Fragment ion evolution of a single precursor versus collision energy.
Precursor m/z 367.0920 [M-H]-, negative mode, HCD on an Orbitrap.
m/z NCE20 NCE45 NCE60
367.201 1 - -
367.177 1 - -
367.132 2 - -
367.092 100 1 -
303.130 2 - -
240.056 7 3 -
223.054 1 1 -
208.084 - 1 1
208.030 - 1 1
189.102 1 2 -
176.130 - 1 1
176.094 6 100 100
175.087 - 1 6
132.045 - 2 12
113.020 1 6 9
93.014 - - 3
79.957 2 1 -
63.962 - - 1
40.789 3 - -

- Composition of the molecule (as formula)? C17H18F2N2O3S
- Resolved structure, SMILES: CN(C)C(=O)Cc1ccc(NS(=O)(=O)Cc2cc(F)cc(F)c2)cc1
